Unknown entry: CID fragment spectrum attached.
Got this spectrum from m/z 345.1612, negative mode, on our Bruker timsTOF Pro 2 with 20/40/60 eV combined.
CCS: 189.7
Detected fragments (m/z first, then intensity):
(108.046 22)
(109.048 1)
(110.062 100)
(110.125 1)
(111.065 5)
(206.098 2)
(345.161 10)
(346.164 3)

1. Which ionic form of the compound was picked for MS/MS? [M-H]-
2. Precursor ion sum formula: C22H21N2O2-
3. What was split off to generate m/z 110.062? C16H13NO
4. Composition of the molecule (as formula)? C22H22N2O2
5. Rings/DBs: 13
6. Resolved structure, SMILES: N#CC1(C(=O)NC2CCc3ccc(-c4ccccc4)cc32)CCOCC1
